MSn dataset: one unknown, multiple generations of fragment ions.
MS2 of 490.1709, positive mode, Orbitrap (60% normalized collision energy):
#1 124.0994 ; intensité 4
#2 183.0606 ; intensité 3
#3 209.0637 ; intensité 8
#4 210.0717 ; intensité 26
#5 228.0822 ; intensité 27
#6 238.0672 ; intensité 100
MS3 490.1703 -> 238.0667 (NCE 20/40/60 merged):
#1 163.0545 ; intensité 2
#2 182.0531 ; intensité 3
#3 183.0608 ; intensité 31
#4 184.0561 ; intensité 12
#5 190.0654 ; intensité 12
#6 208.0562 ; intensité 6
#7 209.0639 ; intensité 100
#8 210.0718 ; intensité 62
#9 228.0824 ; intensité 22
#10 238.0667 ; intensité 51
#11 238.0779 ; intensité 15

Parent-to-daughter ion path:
C26H25FN5O2S+ -(C11H16N4OS)-> C15H9FNO+
State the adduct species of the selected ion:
[M+H]+
Neutral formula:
C26H24FN5O2S
Tentative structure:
O=C(c1ccc2c(ccn2-c2ccc(F)cc2)c1)N1CC(N2CCN(C(=O)c3nccs3)CC2)C1
